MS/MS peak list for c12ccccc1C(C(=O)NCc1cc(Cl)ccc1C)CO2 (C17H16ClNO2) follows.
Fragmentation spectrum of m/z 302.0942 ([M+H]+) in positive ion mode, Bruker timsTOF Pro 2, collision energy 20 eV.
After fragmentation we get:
High (above 30% of base peak) at m/z 139.031.
Mid (5-30%) at m/z 302.095 176.071 119.049.
Low (below 5%) at m/z 257.073 148.076 131.050.
Ion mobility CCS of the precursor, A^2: 169.8
